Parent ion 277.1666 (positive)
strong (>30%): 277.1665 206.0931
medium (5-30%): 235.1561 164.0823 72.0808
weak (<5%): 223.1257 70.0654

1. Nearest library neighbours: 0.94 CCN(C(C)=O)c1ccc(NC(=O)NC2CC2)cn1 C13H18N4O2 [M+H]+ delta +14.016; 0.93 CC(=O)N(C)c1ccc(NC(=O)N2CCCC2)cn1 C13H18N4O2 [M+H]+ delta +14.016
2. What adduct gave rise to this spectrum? [M+H]+
3. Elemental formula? C14H20N4O2
4. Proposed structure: CCN(C(C)=O)c1ccc(NC(=O)N2CCCC2)cn1
5. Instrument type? Bruker timsTOF Pro 2
6. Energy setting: 20 eV
7. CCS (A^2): 167.4
